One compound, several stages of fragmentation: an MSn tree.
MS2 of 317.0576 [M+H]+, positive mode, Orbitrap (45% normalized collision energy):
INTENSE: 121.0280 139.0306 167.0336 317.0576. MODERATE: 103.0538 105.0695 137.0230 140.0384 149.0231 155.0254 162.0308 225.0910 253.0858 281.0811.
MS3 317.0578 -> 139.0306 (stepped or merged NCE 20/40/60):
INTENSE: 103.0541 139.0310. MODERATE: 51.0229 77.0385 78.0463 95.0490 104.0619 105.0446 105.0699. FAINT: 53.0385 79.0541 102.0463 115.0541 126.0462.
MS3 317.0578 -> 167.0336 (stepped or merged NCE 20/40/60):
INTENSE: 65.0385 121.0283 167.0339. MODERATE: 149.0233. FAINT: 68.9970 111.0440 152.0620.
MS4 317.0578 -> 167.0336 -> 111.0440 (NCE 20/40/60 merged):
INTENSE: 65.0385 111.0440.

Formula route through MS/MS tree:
C17H14ClO4+ -(C9H6O4)-> C8H8Cl+
Formula	C17H13ClO4
Smiles	Cc1cc(Oc2coc3cc(O)ccc3c2=O)cc(C)c1Cl
